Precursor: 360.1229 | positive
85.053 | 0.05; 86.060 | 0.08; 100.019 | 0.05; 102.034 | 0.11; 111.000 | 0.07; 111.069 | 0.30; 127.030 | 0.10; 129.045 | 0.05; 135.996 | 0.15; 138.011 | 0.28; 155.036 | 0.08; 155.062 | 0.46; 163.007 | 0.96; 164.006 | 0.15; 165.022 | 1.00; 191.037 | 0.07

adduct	[M+H]+
formula	C17H18ClN5O2
groups	tertiary amine; aniline nitrogen; nitrile; benzene ring; morpholine; aryl chloride
smiles	Cc1noc(C2COCCN2C2CN(c3cccc(Cl)c3C#N)C2)n1
instrument	Bruker timsTOF Pro 2
collision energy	60 eV
ccs	179.1
